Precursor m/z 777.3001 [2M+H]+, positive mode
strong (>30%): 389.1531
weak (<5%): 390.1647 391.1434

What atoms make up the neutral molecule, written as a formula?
C20H24N2O4S
MS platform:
Bruker timsTOF Pro 2
Energy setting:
20 eV
CCS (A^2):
277.2
